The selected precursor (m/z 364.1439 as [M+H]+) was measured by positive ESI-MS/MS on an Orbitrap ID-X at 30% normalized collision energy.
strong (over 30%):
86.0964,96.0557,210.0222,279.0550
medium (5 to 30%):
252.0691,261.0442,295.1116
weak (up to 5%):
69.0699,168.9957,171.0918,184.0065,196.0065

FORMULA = C16H21N5O3S
GROUPS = amide; sulfonamide; benzene ring; piperidine
SMILES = O=C(NCCn1cncn1)c1ccccc1S(=O)(=O)N1CCCCC1
